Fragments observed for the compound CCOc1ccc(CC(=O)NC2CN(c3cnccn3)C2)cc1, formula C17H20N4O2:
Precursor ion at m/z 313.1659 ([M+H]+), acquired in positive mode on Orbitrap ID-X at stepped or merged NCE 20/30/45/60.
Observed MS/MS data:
56.0494|3 80.0492|3 81.0444|4 97.0394|5 107.0489|29 107.0600|18
108.0554|20 134.0711|95 135.0803|11 151.0977|14 152.0817|6 313.1660|100
